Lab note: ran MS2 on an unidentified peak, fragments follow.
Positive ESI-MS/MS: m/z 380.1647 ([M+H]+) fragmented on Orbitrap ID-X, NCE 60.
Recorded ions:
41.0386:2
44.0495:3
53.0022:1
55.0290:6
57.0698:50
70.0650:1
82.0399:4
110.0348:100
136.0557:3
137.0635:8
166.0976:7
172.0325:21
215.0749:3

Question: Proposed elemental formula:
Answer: C18H23ClFN5O
Question: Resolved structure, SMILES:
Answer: CC(C)Cn1cc(NC(=O)N2CCN(c3ccc(F)cc3Cl)CC2)cn1
